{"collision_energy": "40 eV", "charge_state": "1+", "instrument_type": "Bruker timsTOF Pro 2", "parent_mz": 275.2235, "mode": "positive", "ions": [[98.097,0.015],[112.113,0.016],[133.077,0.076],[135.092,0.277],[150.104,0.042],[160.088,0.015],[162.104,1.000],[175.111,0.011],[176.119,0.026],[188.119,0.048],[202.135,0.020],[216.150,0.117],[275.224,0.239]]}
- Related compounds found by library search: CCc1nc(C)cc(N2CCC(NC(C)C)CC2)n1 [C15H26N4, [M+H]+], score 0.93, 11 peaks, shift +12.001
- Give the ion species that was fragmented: [M+H]+
- Candidate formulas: C16H26N4 (+1.7 ppm), C15H31ClN2 (-4.9 ppm), C15H30O4 (+6.6 ppm); 4 CHNOPSFCl formulas within 10 ppm
- Deduce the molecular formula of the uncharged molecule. C16H26N4
- Label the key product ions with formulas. 216.150 C13H18N3+; 188.119 C11H14N3+; 162.104 C9H12N3+; 150.104 C8H12N3+; 135.092 C8H11N2+; 133.077 C8H9N2+
- What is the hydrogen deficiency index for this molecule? 6
- Structural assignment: C(C)(C)NC1CCN(c2cc(C)nc(C3CC3)n2)CC1
